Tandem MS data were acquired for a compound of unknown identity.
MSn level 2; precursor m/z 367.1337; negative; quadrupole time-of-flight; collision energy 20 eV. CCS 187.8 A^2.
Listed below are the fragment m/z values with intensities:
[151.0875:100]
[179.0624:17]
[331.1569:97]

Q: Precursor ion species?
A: [M+Cl]-
Q: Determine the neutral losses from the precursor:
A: ClH (hydrogen chloride) to 331.1569
Q: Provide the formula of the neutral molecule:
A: C17H21FN4O2
Q: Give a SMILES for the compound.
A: CN(C)Cc1cc(OC2CCN(C(=O)c3cc(F)c[nH]3)C2)ccn1
